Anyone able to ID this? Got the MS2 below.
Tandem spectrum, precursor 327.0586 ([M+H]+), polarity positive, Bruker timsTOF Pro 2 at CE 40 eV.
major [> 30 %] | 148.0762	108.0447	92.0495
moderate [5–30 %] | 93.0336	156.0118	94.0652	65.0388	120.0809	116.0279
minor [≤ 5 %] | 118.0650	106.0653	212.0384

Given [M+H]+, one obtains M = 327.0586 - 1.0073 = 326.0513 Da.
104 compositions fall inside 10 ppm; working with C12H14N4O3S2 (+1.8 ppm; RDBE 8).
Major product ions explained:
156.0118 C6H6NO2S+, loss of C6H9N3OS
148.0762 C9H10NO+, loss of C3H5N3O2S2
120.0809 C8H10N+, loss of C4H5N3O3S2
94.0652 C6H8N+, loss of C6H7N3O3S2
92.0495 C6H6N+, loss of C6H9N3O3S2
Solution: N-{4-[(5-methyl-1,3,4-thiadiazol-2-yl)sulfamoyl]phenyl}propanamide (C12H14N4O3S2), SMILES CCC(=O)Nc1ccc(S(=O)(=O)Nc2nnc(C)s2)cc1.
